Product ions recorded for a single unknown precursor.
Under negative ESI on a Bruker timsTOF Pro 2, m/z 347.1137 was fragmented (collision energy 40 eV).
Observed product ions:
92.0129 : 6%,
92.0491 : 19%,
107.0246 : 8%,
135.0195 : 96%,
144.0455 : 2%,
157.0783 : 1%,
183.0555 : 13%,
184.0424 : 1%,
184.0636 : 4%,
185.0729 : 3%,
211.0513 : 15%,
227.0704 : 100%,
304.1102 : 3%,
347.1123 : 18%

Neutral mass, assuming [M-H]-: 347.1137 + 1.0073 = 348.1210 Da.
Against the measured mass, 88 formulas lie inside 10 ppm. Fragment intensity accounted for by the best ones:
C13H17N8O2P -0.7 ppm, 100%
C12H13FN10O2 +0.8 ppm, 100%
C19H16N4O3 -3.6 ppm, 100%
Result: C19H16N4O3 (-3.6 ppm, RDBE 14). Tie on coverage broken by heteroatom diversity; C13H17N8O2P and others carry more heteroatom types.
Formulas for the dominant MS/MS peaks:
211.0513 C12H7N2O2-, loss of C7H8N2O
184.0636 C11H8N2O-, loss of C8H7N2O2
183.0555 C11H7N2O-, loss of C8H8N2O2
135.0195 C6H3N2O2-, loss of C13H12N2O
107.0246 C5H3N2O-, loss of C14H12N2O2
92.0491 C6H6N-, loss of C13H9N3O3
92.0129 C5H2NO-, loss of C14H13N3O2
Each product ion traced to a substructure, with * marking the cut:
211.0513 *c1ccc(Oc2cccc(C(N)=O)c2)nc1
184.0636 *Nc1ccc(Oc2cccc(*)c2)nc1
183.0555 *Nc1ccc(Oc2cccc(*)c2)nc1
135.0195 *Oc1ccc(NC(*)=O)cn1
Output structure Cc1ccc(C(=O)Nc2ccc(Oc3cccc(C(N)=O)c3)nc2)cn1, formula C19H16N4O3.
